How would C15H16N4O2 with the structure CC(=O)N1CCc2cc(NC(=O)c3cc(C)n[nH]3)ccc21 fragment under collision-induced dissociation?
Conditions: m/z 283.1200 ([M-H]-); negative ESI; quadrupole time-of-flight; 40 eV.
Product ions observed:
mz = np.array([201.0679,199.0881,175.0865,159.0557,157.0415,156.0686,131.0609,81.0450])
h = np.array([60,68,16,51,38,31,16,100])
assignment = ["C11H9N2O2-","C12H11N2O-","C10H11N2O-","C9H7N2O-","C9H5N2O-","C10H8N2-","C8H7N2-","C4H5N2-"]
